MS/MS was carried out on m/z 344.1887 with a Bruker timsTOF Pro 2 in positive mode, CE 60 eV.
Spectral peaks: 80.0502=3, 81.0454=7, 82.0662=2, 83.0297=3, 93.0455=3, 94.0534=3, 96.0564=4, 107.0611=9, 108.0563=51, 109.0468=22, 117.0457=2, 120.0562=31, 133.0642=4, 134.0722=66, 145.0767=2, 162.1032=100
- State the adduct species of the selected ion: [M+H]+
- Candidate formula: C18H22FN5O
- Canonical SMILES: CN(C(=O)NCc1cccc(F)c1)C1CCCN(c2cccnn2)C1
